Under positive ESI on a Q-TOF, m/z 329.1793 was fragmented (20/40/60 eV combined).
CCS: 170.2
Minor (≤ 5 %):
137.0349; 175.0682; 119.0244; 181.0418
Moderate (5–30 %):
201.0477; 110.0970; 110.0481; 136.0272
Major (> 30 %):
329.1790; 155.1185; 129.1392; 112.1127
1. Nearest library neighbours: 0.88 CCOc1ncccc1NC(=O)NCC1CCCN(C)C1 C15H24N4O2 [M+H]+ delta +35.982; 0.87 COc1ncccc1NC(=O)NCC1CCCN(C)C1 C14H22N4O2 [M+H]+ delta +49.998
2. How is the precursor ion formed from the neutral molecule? [M+H]+
3. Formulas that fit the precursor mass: C15H22F2N4O2 (+2.9 ppm), C10H23ClF2N8 (+5.5 ppm), C8H19F3N10O (+7.6 ppm), C13H30FN2O2PS (-9.0 ppm); 36 CHNOPSFCl formulas within 10 ppm
4. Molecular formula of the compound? C15H22F2N4O2
5. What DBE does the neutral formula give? 6
6. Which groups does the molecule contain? tertiary amine; urea; pyridine; piperidine
7. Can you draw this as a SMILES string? CN1CCCC(CNC(=O)Nc2cccnc2OCC(F)F)C1
